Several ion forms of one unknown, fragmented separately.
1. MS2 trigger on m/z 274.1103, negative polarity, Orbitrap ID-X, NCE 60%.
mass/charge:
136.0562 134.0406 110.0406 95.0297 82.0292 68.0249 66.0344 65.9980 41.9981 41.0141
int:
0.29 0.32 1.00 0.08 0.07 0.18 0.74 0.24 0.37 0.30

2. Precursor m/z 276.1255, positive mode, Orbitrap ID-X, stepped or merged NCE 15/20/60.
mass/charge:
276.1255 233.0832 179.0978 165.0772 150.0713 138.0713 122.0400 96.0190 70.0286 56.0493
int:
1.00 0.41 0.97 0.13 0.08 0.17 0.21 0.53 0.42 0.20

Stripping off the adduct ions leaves 275.1176 from 274.1103 as [M-H]-; 275.1182 from 276.1255 as [M+H]+.
1. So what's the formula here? C13H14FN5O
2. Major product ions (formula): from the [M+H]+ precursor, 233.0832 C11H10FN4O+, 179.0978 C10H12FN2+, 122.0400 C7H5FN+, 96.0190 C3H2N3O+, 70.0286 C3H4NO+
3. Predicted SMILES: O=C(c1cn[nH]n1)N1CCN(c2ccc(F)cc2)CC1
